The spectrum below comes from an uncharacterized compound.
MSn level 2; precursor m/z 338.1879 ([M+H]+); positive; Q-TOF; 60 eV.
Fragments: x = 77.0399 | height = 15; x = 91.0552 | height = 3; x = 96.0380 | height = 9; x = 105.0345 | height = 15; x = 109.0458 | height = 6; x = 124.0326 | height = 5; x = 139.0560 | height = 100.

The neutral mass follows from [M+H]+ as 338.1879 - 1.0073 = 337.1806 Da.
Taking C17H24FN3O3 from the 28 candidates at 10 ppm (+1.3 ppm error, RDBE 7).
Interpretation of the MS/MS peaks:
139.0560 C8H8FO+, loss of C9H17N3O2
109.0458 C7H6F+, loss of C10H19N3O3; fluorobenzyl
Fragment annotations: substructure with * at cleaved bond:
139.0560 *Cc1ccc(OC)c(F)c1
109.0458 *Cc1ccc(*)c(F)c1
Everything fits COc1ccc(CN(C)CC(=O)N2CCC(C(N)=O)CC2)cc1F, a C17H24FN3O3 molecule.
